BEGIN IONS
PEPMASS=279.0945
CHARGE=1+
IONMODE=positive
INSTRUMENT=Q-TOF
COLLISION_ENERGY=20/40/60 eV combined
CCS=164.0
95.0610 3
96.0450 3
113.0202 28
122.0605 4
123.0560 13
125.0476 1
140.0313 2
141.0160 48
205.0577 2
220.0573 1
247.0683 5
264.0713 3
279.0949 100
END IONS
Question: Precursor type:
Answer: [M+H]+
Question: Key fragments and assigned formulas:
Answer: 264.0713 C13H10F2N2O2+; 247.0683 C13H9F2N2O+; 141.0160 C7H3F2O+; 122.0605 C7H8NO+; 113.0202 C6H3F2+
Question: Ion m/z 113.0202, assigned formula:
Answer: C6H3F2+
Question: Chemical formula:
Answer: C14H12F2N2O2
Question: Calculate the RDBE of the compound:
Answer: 9
Question: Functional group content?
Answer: amide; methoxy; benzene ring; pyridine; aryl fluoride
Question: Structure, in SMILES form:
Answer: COc1ccc(NC(=O)c2cc(F)cc(F)c2)c(C)n1
